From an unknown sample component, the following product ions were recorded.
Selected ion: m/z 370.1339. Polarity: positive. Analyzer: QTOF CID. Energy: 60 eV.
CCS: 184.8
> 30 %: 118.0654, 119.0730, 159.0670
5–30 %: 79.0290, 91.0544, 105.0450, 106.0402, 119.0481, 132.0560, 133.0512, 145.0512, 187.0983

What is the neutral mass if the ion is [M+H]+? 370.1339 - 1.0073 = 369.1266 Da.
Elemental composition C18H19N5O2S (+1.8 ppm, RDBE 12), picked from 94 formulas within 10 ppm.
Major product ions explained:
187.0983 C10H11N4+, loss of C8H9NO2S
159.0670 C8H7N4+, loss of C10H13NO2S
145.0512 C7H5N4+, loss of C11H15NO2S
133.0512 C6H5N4+, loss of C12H15NO2S
132.0560 C7H6N3+, loss of C11H14N2O2S
119.0730 C8H9N+, loss of C10H11N4O2S
118.0654 C8H8N+, loss of C10H12N4O2S
91.0544 C7H7+, loss of C11H13N5O2S; benzyl/tropylium
79.0290 C4H3N2+, loss of C14H17N3O2S
Structural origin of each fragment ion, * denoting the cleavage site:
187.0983 *C1CCCN(c2ccc(C#N)nn2)C1
119.0730 *N1CCc2ccccc21
118.0654 *N1CCc2ccccc21
91.0544 *Cc1ccccc1*
So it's N#Cc1ccc(N2CCCC(S(=O)(=O)N3CCc4ccccc43)C2)nn1, which fits C18H19N5O2S.
